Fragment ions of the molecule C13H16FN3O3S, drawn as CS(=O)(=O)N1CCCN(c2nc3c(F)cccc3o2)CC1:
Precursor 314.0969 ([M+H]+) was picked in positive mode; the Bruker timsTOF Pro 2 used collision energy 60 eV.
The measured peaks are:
strong (>30%): 179.062 [C9H8FN2O+] 167.062 [C8H8FN2O+] 165.047 [C8H6FN2O+] 164.051 [C9H7FNO+] 152.042 151.043 68.050 [C4H6N+]
medium (5-30%): 193.078 [C10H10FN2O+] 191.062 [C10H8FN2O+] 177.083 [C10H10FN2+] 138.035 [C7H5FNO+] 137.027 111.025 109.033 83.030 82.066 [C5H8N+]
